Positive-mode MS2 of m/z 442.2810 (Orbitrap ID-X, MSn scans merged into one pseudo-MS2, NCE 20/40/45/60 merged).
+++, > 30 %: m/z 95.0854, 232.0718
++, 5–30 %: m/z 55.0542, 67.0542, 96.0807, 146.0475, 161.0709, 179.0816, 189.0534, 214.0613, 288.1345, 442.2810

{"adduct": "[M+H]+", "formula": "C24H35N5O3", "smiles": "CC(C)Cn1c(=O)[nH]c(=O)c2c(C(=O)N3CCCC34CCN(C)CC4)cc(C(C)C)nc21"}
